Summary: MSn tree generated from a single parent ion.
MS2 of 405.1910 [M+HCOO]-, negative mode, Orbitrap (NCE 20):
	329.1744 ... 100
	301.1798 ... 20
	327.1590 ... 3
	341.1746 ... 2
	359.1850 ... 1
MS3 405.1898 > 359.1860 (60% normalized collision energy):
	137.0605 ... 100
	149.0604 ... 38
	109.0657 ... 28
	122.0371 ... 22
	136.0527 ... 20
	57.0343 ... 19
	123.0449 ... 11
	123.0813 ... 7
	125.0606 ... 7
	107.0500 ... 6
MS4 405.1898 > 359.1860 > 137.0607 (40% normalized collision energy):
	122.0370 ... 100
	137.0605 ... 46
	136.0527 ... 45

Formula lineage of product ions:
C22H29O7- -(CH2O2)-> C21H27O5- -(C13H18O3)-> C8H9O2-
What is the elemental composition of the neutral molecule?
C21H28O5
What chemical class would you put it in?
Hydroxysteroids
Proposed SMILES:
CC12CCC(=O)C=C1CCC1C2C(=O)CC2(C)C1CCC2(O)C(=O)CO
Name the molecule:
cortisone
Which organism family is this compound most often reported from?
Hominidae
